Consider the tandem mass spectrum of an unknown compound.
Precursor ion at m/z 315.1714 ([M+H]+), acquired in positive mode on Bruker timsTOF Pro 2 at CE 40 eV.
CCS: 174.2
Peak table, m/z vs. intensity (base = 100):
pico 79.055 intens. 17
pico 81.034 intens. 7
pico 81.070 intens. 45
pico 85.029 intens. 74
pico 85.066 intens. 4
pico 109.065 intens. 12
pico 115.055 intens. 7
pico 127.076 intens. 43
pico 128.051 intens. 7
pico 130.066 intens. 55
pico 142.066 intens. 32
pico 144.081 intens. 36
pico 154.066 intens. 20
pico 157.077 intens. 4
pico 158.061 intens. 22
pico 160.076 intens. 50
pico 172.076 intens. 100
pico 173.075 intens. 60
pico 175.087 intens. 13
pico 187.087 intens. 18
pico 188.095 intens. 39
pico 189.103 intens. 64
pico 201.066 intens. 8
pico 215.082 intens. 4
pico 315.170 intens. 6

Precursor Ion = C18H23N2O3+
Formula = C18H22N2O3
Smiles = COc1cc(CNC(=O)CCC2CCCO2)c2ccccc2n1
